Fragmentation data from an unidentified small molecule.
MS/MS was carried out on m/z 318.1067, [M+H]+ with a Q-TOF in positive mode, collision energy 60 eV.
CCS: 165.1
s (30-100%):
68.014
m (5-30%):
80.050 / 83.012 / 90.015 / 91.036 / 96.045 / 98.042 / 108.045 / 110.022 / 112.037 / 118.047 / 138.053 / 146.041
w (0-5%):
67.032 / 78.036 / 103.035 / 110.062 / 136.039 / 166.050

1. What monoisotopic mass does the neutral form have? 317.0987
2. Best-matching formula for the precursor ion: C13H15F3N3O3+
3. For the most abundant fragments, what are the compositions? 138.053 C5H7F3N+; 110.022 C3H3F3N+; 108.045 C6H6NO+; 96.045 C5H6NO+; 91.036 C4H5F2+; 90.015 C3H2F2N+; 83.012 C4H3O2+; 80.050 C5H6N+
4. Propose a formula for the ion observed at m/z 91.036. C4H5F2+
5. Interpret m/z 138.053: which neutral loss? C8H8N2O3
6. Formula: C13H14F3N3O3
7. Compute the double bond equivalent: 7
8. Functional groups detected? amide; lactam; trifluoromethyl
9. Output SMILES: FC(F)(F)CN1CCC(NC(=O)c2conc2C2CC2)C1=O
10. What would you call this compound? 3-cyclopropyl-N-[2-oxo-1-(2,2,2-trifluoroethyl)pyrrolidin-3-yl]-1,2-oxazole-4-carboxamide
